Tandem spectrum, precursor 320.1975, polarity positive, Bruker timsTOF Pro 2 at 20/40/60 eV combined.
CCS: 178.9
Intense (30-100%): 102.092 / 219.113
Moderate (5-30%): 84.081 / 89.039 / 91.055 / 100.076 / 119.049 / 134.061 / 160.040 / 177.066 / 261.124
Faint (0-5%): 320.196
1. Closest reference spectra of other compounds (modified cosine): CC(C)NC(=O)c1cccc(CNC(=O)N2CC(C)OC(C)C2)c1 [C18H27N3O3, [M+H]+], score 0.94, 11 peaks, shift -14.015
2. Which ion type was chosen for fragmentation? [M+H]+
3. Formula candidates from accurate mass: C17H25N3O3 (+2.0 ppm), C16H30ClNO3 (-3.8 ppm), C10H22FN9O2 (+6.8 ppm), C12H23F2N7O (-9.4 ppm); 16 CHNOPSFCl formulas within 10 ppm
4. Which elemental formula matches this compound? C17H25N3O3
5. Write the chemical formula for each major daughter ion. 219.113 C12H15N2O2+, 102.092 C5H12NO+, 91.055 C7H7+
6. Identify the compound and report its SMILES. CC(C)NC(=O)c1cccc(CNC(=O)N2CCOC(C)C2)c1
7. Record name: 2-methyl-N-({3-[(propan-2-yl)carbamoyl]phenyl}methyl)morpholine-4-carboxamide
